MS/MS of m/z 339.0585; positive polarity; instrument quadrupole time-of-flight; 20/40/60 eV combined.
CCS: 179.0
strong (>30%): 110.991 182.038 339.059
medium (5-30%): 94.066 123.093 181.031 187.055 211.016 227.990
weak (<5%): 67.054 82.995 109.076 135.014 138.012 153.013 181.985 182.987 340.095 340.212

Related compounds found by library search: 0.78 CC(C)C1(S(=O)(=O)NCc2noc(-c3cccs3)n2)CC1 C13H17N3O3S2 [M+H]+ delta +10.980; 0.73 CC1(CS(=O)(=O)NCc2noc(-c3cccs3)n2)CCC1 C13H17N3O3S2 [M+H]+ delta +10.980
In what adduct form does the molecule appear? [M+H]+
Which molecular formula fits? C13H14N4O3S2
Deduced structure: N#CC1CCC(S(=O)(=O)NCc2noc(-c3cccs3)n2)C1
Putative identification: 3-cyano-N-{[5-(thiophen-2-yl)-1,2,4-oxadiazol-3-yl]methyl}cyclopentane-1-sulfonamide
